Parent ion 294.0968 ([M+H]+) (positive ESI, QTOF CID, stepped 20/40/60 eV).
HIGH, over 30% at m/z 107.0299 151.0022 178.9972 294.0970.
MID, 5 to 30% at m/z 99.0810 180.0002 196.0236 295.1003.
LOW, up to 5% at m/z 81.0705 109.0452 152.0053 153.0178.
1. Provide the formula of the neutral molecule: C15H16FNO2S
2. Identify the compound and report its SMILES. CC(NC(=O)c1cc2c(F)cccc2s1)C1CCCO1
